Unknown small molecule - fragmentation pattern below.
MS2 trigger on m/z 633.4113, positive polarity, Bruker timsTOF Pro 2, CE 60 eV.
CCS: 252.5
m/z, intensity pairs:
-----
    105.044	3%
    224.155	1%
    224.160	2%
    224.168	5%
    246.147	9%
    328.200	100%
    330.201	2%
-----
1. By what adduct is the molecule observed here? [2M+Na]+
2. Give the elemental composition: C17H27N3O2
3. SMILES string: C(CC(=O)N1CCCCC1CC(C)C)c1nc(C2CC2)no1
4. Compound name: 3-(3-cyclopropyl-1,2,4-oxadiazol-5-yl)-1-[2-(2-methylpropyl)piperidin-1-yl]propan-1-one
